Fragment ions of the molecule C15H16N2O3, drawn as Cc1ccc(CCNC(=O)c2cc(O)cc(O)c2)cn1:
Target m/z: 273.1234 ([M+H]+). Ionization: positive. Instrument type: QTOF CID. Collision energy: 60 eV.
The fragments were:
small (below 5%)	80.0508
medium (5-30%)	79.0550 / 91.0551 / 104.0504 / 105.0582 / 107.0737 / 118.0664 / 119.0733
large (above 30% of base peak)	77.0397 / 92.0502 / 106.0658 / 120.0819
